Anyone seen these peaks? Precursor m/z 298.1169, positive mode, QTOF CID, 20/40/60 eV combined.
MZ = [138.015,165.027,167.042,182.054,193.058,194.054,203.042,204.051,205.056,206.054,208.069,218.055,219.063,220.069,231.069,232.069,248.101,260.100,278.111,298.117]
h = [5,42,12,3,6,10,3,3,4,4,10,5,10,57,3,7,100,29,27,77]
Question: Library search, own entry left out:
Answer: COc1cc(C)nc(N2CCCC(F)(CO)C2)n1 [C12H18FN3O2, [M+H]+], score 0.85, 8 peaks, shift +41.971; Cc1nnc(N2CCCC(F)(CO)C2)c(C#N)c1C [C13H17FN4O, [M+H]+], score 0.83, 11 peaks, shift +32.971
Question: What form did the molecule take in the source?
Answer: [M+H]+
Question: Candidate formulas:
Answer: C9H20FN5OS2 (+1.0 ppm), C14H14F3N3O (+2.4 ppm), C8H17ClFN7O2 (-6.7 ppm), C9H21ClN5O2P (-8.5 ppm); 33 CHNOPSFCl formulas within 10 ppm
Question: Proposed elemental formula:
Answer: C14H14F3N3O
Question: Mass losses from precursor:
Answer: FH (hydrogen fluoride) to 278.111
Question: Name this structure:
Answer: [1-(6,7-difluoroquinoxalin-2-yl)-3-fluoropiperidin-3-yl]methanol
Question: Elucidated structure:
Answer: OCC1(F)CCCN(c2cnc3cc(F)c(F)cc3n2)C1
